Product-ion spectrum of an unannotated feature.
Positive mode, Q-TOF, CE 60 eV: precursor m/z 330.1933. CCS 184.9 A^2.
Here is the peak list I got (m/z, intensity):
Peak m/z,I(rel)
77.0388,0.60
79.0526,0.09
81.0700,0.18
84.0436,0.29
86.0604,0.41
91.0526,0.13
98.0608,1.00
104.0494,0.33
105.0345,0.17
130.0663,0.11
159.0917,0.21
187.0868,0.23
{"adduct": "[M+H]+", "formula": "C17H23N5O2", "smiles": "CC(C)(O)C1CN(C(=O)CCCn2nnc(-c3ccccc3)n2)C1", "name": "1-[3-(2-hydroxypropan-2-yl)azetidin-1-yl]-4-(5-phenyl-2H-1,2,3,4-tetrazol-2-yl)butan-1-one"}
